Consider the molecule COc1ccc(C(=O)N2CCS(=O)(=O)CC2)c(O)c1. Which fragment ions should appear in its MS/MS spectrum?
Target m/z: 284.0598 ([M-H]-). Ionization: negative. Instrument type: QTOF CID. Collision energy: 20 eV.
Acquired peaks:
strong (>30%): 166.0511 192.0669
medium (5-30%): 90.9864 284.0600
weak (<5%): 151.0288 177.0429
Ion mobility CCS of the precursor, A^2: 161.9
